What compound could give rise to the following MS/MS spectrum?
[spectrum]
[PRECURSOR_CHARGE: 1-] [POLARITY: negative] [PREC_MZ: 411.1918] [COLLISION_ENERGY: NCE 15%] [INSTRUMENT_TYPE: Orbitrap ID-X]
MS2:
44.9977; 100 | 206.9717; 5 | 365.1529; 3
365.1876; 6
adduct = [M+HCOO]-
formula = C22H26N2O3
groups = amide, methoxy, benzene ring, pyrrolidine
smiles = COCC1CCN(C(=O)c2ccc(C(=O)NCc3cccc(C)c3)cc2)C1
